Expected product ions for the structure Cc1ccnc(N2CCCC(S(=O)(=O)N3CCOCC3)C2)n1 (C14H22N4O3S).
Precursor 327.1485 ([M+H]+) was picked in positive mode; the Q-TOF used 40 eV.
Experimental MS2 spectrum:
intense, above 30% of base peak at m/z 176.1190 [C10H14N3+], 148.0878 [C8H10N3+].
moderate, 5-30% at m/z 122.0721 [C6H8N3+].
faint, below 5% at m/z 162.1033 [C9H12N3+], 93.0455 [C5H5N2+], 110.0717 [C5H8N3+].
CCS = 169.9
